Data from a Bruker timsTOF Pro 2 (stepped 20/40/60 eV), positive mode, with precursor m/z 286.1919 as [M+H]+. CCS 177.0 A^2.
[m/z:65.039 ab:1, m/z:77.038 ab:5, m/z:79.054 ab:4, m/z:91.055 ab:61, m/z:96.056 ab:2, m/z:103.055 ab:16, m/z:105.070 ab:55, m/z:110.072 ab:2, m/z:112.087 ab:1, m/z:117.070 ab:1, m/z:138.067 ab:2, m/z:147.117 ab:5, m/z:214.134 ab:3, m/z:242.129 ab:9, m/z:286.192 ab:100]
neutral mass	285.1841
formula	C17H23N3O
diagnostic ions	77.038 = phenyl
smiles	CCn1cc(NC(=O)C(CC)(CC)c2ccccc2)cn1
name	2-ethyl-N-(1-ethyl-1H-pyrazol-4-yl)-2-phenylbutanamide
